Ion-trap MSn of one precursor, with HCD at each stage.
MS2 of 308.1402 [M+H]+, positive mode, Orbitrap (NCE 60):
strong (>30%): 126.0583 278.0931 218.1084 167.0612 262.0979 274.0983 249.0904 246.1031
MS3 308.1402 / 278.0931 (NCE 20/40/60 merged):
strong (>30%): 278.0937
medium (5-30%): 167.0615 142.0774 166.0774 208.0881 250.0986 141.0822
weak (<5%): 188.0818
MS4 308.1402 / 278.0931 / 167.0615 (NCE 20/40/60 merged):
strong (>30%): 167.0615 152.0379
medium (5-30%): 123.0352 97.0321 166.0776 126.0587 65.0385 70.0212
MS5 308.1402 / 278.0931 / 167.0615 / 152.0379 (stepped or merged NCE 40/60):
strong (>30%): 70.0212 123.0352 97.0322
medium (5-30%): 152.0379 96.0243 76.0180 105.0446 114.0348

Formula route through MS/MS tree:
C15H19FN3O3+, minus C2H6 gives C13H13FN3O3+
Which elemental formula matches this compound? C15H18FN3O3. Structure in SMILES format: CCc1ncnc(Nc2cc(OC)c(OC)c(OC)c2)c1F.
